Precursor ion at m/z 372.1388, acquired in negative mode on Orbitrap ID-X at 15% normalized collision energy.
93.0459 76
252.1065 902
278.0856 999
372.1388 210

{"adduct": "[M-H]-", "neutral_mass": "373.1460", "formula": "C19H23N3O3S", "fragments": "278.0856 C14H16NO3S-; 252.1065 C13H18NO2S-; 93.0459 C5H5N2-", "smiles": "O=C(Nc1cccnc1)Nc1cccc(CS(=O)(=O)C2CCCCC2)c1"}
